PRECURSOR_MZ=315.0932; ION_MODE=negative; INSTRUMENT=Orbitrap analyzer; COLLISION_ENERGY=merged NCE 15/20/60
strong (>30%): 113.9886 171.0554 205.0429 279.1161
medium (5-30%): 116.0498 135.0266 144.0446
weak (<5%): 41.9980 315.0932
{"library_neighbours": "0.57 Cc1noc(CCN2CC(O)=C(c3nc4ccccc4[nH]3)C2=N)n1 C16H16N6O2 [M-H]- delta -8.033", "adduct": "[M+Cl]-", "formula": "C14H20N2O2S", "fragments": "279.1161 C14H19N2O2S-, 144.0446 C9H6NO-, 116.0498 C8H6N-, 113.9886 C3H2N2OS-, 41.9980 CNO-", "diagnostic_ions": "41.9980 = cyanate", "groups": "carbamate, benzene ring", "smiles": "CC(C)(C)OC(=O)NC(Cc1ccccc1)C(N)=S"}
